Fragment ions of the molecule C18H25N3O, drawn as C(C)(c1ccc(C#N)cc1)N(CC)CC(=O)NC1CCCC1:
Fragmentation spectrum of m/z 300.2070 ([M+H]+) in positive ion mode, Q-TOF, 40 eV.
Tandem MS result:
Strong (> 30 %): 103.0543 [C8H7+] / 130.0657 [C9H8N+]
Medium (5–30 %): 77.0385 [C6H5+] / 86.0965 [C5H12N+]
Weak (≤ 5 %): 171.1500 [C9H19N2O+]
